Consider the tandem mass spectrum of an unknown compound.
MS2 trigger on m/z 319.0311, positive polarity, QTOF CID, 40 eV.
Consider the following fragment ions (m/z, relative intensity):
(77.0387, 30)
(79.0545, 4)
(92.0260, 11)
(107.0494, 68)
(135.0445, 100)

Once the [M+H]+ adduct is accounted for, M = 319.0311 - 1.0073 = 318.0238 Da.
Elemental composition C15H11ClN2O2S (+2.7 ppm, RDBE 11), picked from 94 formulas within 10 ppm.
How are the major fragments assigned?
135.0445 C8H7O2+, loss of C7H5ClN2S; methylenedioxybenzyl or methoxybenzoyl
107.0494 C7H7O+, loss of C8H5ClN2OS
79.0545 C6H7+, loss of C9H5ClN2O2S
77.0387 C6H5+, loss of C9H7ClN2O2S; phenyl
These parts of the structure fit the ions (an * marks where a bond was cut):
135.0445 *C(=O)c1cccc(OC)c1
107.0494 *c1cccc(OC)c1
79.0545 *c1cccc(*)c1
77.0387 *c1cccc(*)c1
Answer: C15H11ClN2O2S, COc1cccc(C(=O)Nc2nc3ccc(Cl)cc3s2)c1
